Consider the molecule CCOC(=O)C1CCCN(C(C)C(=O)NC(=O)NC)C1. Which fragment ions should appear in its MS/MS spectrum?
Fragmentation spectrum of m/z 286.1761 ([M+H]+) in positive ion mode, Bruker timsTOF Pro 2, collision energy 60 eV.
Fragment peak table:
# short, 0-5%
81.070 / 94.065 / 95.073 / 96.081
# medium, 5-30%
70.065 / 82.065 / 84.081 / 99.044 / 108.081 / 112.112 / 138.090 / 184.133
# tall, 30-100%
110.097 / 156.103
CCS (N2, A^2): 168.2
